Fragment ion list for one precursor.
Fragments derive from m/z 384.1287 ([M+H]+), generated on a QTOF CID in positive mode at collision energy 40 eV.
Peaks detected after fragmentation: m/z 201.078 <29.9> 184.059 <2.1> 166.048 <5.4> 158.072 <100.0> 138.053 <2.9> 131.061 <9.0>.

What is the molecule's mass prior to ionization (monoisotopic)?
383.1205
Report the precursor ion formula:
C16H17F3N5O3+
Main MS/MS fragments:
166.048 C6H7F3NO+
How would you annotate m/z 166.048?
C6H7F3NO+
Give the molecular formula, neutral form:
C16H16F3N5O3
Moieties:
carboxylic acid; urea; benzene ring; pyrrolidine; trifluoromethyl
Elucidated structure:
O=C(O)C1CN(C(=O)NCc2ncnn2-c2ccccc2)CC1C(F)(F)F
